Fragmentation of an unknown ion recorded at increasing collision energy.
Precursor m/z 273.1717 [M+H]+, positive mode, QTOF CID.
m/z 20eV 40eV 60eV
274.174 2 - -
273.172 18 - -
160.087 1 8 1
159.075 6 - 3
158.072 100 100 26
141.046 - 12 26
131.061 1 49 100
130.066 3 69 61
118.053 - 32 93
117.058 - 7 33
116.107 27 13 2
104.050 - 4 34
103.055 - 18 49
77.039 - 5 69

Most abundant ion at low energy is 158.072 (C9H8N3+); at high energy it is 131.061 (C8H7N2+).
1. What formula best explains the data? C15H20N4O
2. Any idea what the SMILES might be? c1[nH]nc(-c2cccnc2)c1CNCC1CCCOC1
3. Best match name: [(oxan-3-yl)methyl]({[3-(pyridin-3-yl)-1H-pyrazol-4-yl]methyl})amine
